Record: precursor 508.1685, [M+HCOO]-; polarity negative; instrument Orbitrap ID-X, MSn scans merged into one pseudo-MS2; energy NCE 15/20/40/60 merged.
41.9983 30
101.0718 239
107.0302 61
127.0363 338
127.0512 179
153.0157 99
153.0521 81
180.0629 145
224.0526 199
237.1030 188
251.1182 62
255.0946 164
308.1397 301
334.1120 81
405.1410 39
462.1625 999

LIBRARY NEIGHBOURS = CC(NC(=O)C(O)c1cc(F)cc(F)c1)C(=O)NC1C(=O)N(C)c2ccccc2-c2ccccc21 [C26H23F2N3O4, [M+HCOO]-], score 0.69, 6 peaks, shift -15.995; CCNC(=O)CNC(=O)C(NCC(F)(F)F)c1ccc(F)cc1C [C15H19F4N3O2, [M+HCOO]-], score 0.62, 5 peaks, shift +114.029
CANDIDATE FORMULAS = C22H27F5NO2P (+0.7 ppm), C26H23F2N3O3 (-1.0 ppm), C13H28ClF6N7S (-3.6 ppm); 116 CHNOPSFCl formulas within 5 ppm
FORMULA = C26H23F2N3O3
CLASS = Amino acids, peptides, and analogues
SMILES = CC(NC(=O)Cc1cc(F)cc(F)c1)C(=O)NC1C(=O)N(C)c2ccccc2-c2ccccc21
